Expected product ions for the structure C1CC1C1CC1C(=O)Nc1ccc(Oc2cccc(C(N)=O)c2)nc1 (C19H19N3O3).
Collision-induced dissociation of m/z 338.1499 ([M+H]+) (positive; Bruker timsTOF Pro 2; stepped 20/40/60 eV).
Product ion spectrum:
strong (>30%): 338.1509 [C19H20N3O3+] 321.1243 [C19H17N2O3+] 185.0716 [C11H9N2O+]
medium (5-30%): 293.1286 [C18H17N2O2+] 239.0454 [C13H7N2O3+] 213.0660 [C12H9N2O2+] 211.0506 [C12H7N2O2+] 187.0869 [C11H11N2O+] 81.0700 [C6H9+] 79.0543 [C6H7+]
weak (<5%): 253.0610 [C14H9N2O3+] 184.0647 [C11H8N2O+] 158.0602 [C10H8NO+] 157.0758 [C10H9N2+] 156.0704 [C10H8N2+] 131.0628 130.0655 109.0654 [C7H9O+] 93.0452 [C5H5N2+] 77.0386 [C6H5+]
